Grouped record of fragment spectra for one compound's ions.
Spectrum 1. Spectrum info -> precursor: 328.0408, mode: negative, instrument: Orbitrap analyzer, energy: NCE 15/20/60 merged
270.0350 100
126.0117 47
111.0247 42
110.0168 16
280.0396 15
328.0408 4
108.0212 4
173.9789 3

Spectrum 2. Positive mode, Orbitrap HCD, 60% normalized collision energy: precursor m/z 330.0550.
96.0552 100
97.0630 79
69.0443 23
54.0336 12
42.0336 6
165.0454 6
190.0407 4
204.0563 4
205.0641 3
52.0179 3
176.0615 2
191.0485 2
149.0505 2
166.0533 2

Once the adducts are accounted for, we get 329.0481 from 328.0408 as [M-H]-, 329.0477 from 330.0550 as [M+H]+.
Q: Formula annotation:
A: C12H12FN3O5S
Q: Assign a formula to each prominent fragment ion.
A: from the [M+H]+ precursor, 97.0630 C4H7N3+; 96.0552 C4H6N3+; 69.0443 C3H5N2+
Q: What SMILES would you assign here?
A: Cn1ccc(NS(=O)(=O)c2ccc(OCC(=O)O)c(F)c2)n1
